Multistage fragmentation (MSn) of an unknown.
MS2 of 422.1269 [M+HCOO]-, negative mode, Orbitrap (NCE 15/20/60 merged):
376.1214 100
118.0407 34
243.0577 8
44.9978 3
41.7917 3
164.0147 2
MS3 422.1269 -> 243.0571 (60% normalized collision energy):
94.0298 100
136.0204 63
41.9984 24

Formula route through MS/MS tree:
C21H17FN5O4- -(C8H9N3O2)-> C13H8FN2O2-
1. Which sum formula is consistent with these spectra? C20H16FN5O2
2. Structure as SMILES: Fc1cc(CNC(=O)Cn2nnc3ccccc32)ccc1Oc1cccnc1
